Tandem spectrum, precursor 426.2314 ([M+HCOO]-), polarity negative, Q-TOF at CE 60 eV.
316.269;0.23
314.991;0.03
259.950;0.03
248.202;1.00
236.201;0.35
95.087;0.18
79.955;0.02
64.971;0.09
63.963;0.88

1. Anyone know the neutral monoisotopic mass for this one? 381.2338
2. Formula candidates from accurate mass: C13H31N7O6 (-1.0 ppm), C21H35NO3S (-1.5 ppm), C21H32FNO4 (+4.4 ppm), C18H34ClF2N3O (-7.0 ppm); 33 CHNOPSFCl formulas within 10 ppm
3. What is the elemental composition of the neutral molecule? C21H35NO3S
4. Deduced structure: O=C(NCC1(C2CCCCC2)CCCCC1)C1CC12CCS(=O)(=O)CC2
5. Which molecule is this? N-({[1,1'-bi(cyclohexane)]-1-yl}methyl)-6,6-dioxo-6lambda6-thiaspiro[2.5]octane-1-carboxamide
